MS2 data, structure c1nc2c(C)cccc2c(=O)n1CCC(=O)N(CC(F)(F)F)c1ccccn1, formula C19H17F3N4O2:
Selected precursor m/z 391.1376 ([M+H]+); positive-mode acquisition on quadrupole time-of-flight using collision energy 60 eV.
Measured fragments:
78.034	7
83.010	2
91.055	5
107.061	6
118.065	14
119.064	3
136.038	28
137.047	6
143.061	3
144.045	5
149.051	3
157.058	19
161.071	100
169.057	5
177.064	65
189.064	10
Collision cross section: 178.6
